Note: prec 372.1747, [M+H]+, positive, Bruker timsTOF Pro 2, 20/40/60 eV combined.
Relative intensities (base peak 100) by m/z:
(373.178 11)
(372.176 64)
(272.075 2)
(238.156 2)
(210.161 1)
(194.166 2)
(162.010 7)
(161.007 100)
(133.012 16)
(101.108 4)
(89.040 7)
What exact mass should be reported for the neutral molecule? 371.1667
Top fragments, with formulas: 161.007 C9H5OS+, 133.012 C8H5S+, 101.108 C5H13N2+
Deduce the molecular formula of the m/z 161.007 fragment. C9H5OS+
Identify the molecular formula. C20H25N3O2S
What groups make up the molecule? amide; tertiary amine; benzene ring; piperidine; piperazine; thiophene
Known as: 1-[1-(1-benzothiophene-3-carbonyl)piperidine-4-carbonyl]-4-methylpiperazine
Enter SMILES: CN1CCN(C(=O)C2CCN(C(=O)c3csc4ccccc34)CC2)CC1
